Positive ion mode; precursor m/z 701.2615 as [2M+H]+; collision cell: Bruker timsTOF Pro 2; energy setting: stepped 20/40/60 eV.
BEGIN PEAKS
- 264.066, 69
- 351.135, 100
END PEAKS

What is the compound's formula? C20H18N2O4. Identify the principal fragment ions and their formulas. 351.135 C20H19N2O4+, 264.066 C16H10NO3+. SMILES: O=C(c1ccc2c(c1)C(=O)N(Cc1ccccc1)C2=O)N1CCOCC1.
